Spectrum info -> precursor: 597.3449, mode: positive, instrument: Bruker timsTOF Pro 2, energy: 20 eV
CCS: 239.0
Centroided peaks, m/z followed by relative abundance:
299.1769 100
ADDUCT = [2M+H]+
FORMULA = C18H22N2O2
PRECURSOR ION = C36H45N4O4+
FRAGMENTS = 299.1769 C18H23N2O2+
